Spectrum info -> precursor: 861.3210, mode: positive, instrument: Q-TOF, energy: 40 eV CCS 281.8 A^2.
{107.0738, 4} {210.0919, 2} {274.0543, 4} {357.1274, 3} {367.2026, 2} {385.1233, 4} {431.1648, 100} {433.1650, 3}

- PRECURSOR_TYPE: [2M+H]+
- Provide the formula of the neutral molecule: C22H26N2O5S
- Assign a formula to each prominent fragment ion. 274.0543 C14H12NO3S+; 107.0738 C7H9N+
- Output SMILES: S(=O)(=O)(c1cccc(C(=O)N2CCC(C(=O)OCC)CC2)c1)N(C)c1ccccc1
